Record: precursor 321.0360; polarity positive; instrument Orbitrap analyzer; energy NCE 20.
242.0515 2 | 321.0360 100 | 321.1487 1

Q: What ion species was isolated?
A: [M+H]+
Q: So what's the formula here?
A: C14H12N2O3S2
Q: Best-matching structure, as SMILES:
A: CS(=O)(=O)c1ccc(Nc2nc(-c3ccoc3)cs2)cc1
